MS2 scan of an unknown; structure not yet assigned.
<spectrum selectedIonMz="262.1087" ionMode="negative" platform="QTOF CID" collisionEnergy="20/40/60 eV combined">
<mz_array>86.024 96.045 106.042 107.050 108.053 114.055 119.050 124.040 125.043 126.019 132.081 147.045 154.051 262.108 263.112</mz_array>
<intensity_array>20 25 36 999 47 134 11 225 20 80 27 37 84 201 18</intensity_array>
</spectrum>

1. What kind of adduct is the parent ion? [M-H]-
2. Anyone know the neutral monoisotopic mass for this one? 263.1158
3. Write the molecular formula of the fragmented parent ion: C14H16NO4-
4. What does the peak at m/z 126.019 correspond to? C5H4NO3-
5. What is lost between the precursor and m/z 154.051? C7H8O
6. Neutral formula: C14H17NO4
7. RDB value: 7
8. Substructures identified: carboxylic acid; amide; benzene ring
9. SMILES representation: C1(NC(=O)COc2ccccc2C)(C(=O)O)CCC1
